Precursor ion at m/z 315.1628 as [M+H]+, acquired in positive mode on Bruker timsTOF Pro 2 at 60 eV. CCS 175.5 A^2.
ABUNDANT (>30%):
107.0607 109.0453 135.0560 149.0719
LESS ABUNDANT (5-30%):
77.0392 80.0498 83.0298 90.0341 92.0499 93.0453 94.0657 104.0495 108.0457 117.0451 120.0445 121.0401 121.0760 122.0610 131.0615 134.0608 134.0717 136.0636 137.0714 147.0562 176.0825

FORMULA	C17H19FN4O
SMILES	Cc1oc2nc(CN(C)Cc3cccc(F)c3)nc(N)c2c1C
